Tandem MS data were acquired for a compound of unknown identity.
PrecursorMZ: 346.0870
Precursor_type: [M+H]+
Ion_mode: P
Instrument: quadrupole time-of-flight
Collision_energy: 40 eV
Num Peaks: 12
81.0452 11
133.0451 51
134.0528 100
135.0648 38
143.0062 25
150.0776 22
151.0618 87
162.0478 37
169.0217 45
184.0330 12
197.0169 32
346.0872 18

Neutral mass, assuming [M+H]+: 346.0870 - 1.0073 = 345.0797 Da.
Of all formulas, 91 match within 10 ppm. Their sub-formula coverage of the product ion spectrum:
C11H10F3N7O3 0.0 ppm, 92%
C16H13ClFN5O +1.3 ppm, 92%
C12H14F2N5O3P -1.5 ppm, 92%
C15H13FN5O2P +1.8 ppm, 92%
C13H14ClF2N5O2 -2.0 ppm, 92%
C11H10F3N7O3 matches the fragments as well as C16H13ClFN5O; still, the formula is C16H13ClFN5O (+1.3 ppm, RDBE 12).
Fragment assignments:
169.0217 C9H7ClF+, loss of C7H7N5O
150.0776 C6H8N5+, loss of C10H6ClFO
143.0062 C7H5ClF+, loss of C9H9N5O
134.0528 C9H7F+, loss of C7H7ClN5O
133.0451 C9H6F+, loss of C7H8ClN5O
Cleavage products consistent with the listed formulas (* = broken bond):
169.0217 *C1CC1c1c(F)cccc1Cl
143.0062 *C(*)c1c(F)cccc1Cl
134.0528 *c1cccc(F)c1C1CC1*
133.0451 *c1cccc(F)c1C1CC1*
These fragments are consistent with rac-6-{5-[(1R,2R)-2-(2-chloro-6-fluorophenyl)cyclopropyl]-1,2,4-oxadiazol-3-yl}-N-methylpyrimidin-4-amine, C16H13ClFN5O (CNc1cc(-c2noc(C3CC3c3c(F)cccc3Cl)n2)ncn1).
